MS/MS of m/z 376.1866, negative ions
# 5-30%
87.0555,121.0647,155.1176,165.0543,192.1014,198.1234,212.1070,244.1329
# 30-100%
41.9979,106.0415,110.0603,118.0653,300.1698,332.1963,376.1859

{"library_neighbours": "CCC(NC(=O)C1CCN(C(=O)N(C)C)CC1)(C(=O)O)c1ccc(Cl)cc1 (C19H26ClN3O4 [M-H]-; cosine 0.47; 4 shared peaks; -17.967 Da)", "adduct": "[M-H]-", "formula": "C19H27N3O5", "precursor_ion": "C19H26N3O5-", "fragments": "118.0653 C8H8N-; 110.0603 C6H8NO-; 41.9979 CNO-", "smiles": "C(=O)(O)c1ccc(CCNC(=O)C2CCN(C(=O)N(C)C)CC2)c(OC)c1", "instrument": "Orbitrap ID-X", "collision_energy": "NCE 30"}
